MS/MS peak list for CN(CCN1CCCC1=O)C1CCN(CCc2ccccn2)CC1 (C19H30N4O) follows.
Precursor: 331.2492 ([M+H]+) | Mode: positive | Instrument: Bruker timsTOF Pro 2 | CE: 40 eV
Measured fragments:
LARGE	96.081	106.065	112.076	146.097	189.139	195.149
MEDIUM	70.065	98.097	117.058	118.064	135.092
SMALL	80.050	94.066	131.074	132.081	134.084	144.082
